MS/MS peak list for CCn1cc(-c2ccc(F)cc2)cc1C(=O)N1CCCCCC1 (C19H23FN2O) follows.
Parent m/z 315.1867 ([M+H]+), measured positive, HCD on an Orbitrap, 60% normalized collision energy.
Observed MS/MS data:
over 30%: m/z 55.0539
5 to 30%: m/z 83.0851,98.0960,216.0821,126.0910,188.0869
up to 5%: m/z 70.0648,81.0694,160.0555
